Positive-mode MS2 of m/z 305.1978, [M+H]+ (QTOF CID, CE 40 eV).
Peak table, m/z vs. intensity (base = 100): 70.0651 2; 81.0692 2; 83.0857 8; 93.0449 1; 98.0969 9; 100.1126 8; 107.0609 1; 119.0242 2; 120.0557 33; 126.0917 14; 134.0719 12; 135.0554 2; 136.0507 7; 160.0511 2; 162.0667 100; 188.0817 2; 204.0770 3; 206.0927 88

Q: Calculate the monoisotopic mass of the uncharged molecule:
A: 304.1899
Q: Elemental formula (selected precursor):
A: C16H25N4O2+
Q: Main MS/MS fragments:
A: 206.0927 C10H12N3O2+; 162.0667 C8H8N3O+; 134.0719 C7H8N3+; 126.0917 C7H12NO+; 120.0557 C6H6N3+; 100.1126 C6H14N+; 98.0969 C6H12N+; 83.0857 C6H11+
Q: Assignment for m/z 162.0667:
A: C8H8N3O+
Q: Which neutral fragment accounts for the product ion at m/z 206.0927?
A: C6H13N
Q: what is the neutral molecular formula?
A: C16H24N4O2
Q: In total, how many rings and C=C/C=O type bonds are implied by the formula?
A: 7
Q: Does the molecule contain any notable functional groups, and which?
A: aniline nitrogen; urea; pyridine; morpholine
Q: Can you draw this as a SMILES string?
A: O=C(Nc1cccnc1N1CCOCC1)N1CCCCCC1
Q: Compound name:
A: N-[2-(morpholin-4-yl)pyridin-3-yl]azepane-1-carboxamide
